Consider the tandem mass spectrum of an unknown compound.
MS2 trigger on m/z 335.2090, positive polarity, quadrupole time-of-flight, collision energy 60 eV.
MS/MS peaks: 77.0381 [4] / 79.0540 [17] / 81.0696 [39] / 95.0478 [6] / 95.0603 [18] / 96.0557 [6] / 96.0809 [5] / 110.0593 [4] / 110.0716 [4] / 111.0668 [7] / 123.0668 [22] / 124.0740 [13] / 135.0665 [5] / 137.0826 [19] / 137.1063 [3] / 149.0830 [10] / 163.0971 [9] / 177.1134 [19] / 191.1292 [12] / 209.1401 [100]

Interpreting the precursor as [M+H]+ gives M = 335.2090 - 1.0073, i.e. 334.2017 Da.
Accurate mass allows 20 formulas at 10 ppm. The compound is C17H26N4O3 (+3.7 ppm, 7 rings plus double bonds).
With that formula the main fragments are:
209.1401 C10H17N4O+, loss of C7H10O2
177.1134 C9H13N4+, loss of C8H14O3
137.0826 C6H9N4+, loss of C11H18O3
124.0740 C7H10NO+, loss of C10H17N3O2
123.0668 C5H7N4+, loss of C12H20O3
81.0696 C6H9+, loss of C11H18N4O3
79.0540 C6H7+, loss of C11H20N4O3
Substructures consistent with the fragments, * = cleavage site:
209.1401 *Nc1cc(N2CCCC(CO)C2)ncn1
177.1134 *Nc1cc(N2CCCC(*)C2)ncn1
124.0740 *NC1CCC(C(*)=O)CC1
81.0696 *C1CCC(*)CC1
Confirmed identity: 4-({6-[3-(hydroxymethyl)piperidin-1-yl]pyrimidin-4-yl}amino)cyclohexane-1-carboxylic acid, C17H26N4O3, O=C(O)C1CCC(Nc2cc(N3CCCC(CO)C3)ncn2)CC1
